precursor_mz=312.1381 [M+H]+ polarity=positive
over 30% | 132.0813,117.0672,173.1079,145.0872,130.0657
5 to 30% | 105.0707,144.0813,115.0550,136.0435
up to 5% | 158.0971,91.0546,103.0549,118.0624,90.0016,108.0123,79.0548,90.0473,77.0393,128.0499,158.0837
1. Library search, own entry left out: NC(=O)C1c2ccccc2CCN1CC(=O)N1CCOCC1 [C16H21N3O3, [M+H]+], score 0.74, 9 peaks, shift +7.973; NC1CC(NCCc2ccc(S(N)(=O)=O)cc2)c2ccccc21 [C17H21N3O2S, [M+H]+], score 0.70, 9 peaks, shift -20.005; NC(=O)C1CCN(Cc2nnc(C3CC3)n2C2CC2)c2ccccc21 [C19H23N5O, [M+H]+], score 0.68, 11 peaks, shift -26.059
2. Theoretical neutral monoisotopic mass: 311.1304
3. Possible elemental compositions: C22H17NO (-0.6 ppm), C14H21N3O3S (+1.5 ppm), C9H16F3N7O2 (-3.0 ppm), C12H26NO4PS (-3.8 ppm); 34 CHNOPSFCl formulas within 10 ppm
4. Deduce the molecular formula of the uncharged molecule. C14H21N3O3S
5. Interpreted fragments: 173.1079 C11H13N2+; 132.0813 C9H10N+; 130.0657 C9H8N+
6. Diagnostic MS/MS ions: 91.0546 = benzyl/tropylium
7. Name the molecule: 2-(2-ethanesulfonamidoethyl)-1,2,3,4-tetrahydroisoquinoline-1-carboxamide
8. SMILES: CCS(=O)(=O)NCCN1CCc2ccccc2C1C(N)=O
9. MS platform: Bruker timsTOF Pro 2
10. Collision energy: 60 eV
11. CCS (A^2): 168.6
